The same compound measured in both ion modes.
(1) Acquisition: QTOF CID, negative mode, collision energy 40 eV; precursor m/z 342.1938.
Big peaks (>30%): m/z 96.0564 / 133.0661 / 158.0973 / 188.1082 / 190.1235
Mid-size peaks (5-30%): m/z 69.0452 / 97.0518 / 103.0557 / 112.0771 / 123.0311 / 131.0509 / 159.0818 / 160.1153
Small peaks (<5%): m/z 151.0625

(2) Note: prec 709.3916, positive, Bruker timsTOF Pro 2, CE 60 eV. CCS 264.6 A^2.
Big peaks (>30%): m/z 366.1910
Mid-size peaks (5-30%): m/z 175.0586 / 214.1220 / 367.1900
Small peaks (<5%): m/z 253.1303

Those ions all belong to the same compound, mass 343.2011 from 342.1938 as [M-H]-, 343.2012 from 709.3916 as [2M+Na]+.
What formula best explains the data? C18H25N5O2. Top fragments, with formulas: from the [2M+Na]+ precursor, 366.1910 C18H25N5NaO2+, 253.1303 C14H18N2NaO+, 214.1220 C14H16NO+, 175.0586 C6H8N4NaO+. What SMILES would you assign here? CCn1ncnc1CNC(=O)N1CCC(c2ccccc2)C(CO)C1.
